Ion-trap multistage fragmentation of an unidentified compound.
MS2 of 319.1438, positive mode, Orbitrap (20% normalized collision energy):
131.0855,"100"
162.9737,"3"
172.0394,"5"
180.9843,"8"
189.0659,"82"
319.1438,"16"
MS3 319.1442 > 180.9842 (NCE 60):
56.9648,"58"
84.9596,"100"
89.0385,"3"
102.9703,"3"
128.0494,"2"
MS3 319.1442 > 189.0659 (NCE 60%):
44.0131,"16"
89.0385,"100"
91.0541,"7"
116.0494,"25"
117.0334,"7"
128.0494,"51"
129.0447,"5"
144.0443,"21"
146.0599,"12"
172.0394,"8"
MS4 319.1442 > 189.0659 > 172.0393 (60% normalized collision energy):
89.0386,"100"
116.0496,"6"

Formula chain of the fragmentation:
C20H19N2O2+ -(C10H10)-> C10H9N2O2+ -(H3N)-> C10H6NO2+
Q: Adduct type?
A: [M+H]+
Q: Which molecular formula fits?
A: C20H18N2O2
Q: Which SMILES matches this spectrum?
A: CC1Cc2ccccc2C1NC(=O)c1c[nH]c(=O)c2ccccc12
